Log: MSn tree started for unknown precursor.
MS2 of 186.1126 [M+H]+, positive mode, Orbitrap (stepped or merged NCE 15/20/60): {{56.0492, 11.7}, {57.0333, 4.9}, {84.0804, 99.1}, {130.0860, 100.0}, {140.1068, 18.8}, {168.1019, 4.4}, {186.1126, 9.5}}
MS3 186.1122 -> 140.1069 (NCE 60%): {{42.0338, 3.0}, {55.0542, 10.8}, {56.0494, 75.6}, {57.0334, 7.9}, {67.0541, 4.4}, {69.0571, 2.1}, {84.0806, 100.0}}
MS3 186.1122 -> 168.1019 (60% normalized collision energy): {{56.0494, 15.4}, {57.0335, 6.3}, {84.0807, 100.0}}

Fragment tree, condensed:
C9H16NO3+ -(CH2O2)-> C8H14NO+
C9H16NO3+ -(H2O)-> C9H14NO2+
Question: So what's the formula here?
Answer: C9H15NO3
Question: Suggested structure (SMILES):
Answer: CCC(=O)N1CCCCC1C(=O)O
